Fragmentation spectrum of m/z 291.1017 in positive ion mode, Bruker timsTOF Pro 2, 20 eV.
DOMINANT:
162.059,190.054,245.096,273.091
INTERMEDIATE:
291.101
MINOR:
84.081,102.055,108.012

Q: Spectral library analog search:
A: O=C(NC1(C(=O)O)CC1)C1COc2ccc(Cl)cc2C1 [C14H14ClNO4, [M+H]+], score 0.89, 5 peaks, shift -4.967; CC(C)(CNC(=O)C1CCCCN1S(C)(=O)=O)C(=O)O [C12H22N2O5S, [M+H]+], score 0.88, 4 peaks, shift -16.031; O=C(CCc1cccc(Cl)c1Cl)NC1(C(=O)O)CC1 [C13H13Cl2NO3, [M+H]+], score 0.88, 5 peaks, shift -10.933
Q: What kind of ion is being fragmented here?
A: [M+H]+
Q: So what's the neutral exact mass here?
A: 290.0936
Q: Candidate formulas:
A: C11H18N2O5S (+2.7 ppm), C13H15N4O2P (+4.0 ppm), C14H23ClS2 (+5.0 ppm), C9H12F6N4 (-7.6 ppm); 45 CHNOPSFCl formulas within 10 ppm
Q: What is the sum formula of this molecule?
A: C11H18N2O5S
Q: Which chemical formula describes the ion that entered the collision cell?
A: C11H19N2O5S+
Q: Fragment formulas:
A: 273.091 C11H17N2O4S+, 245.096 C10H17N2O3S+, 162.059 C6H12NO2S+
Q: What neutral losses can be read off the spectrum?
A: H2O (water) to 273.091; CH2O2 (formic acid (or H2O + CO)) to 245.096
Q: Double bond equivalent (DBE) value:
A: 4
Q: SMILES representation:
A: O=S(C)(=O)N1CCCC(C(=O)NC2(C(=O)O)CC2)C1
